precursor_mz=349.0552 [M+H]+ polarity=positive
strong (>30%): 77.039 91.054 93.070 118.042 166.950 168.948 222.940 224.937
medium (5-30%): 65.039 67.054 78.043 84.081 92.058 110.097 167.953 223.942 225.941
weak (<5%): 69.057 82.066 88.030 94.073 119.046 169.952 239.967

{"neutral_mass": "348.0473", "formula": "C16H17BrN2O2", "smiles": "C12CCC(CC(NC(=O)c3cc4cc(Br)ccc4o3)C1)N2", "instrument": "Bruker timsTOF Pro 2", "collision_energy": "60 eV", "ccs": "186.9"}
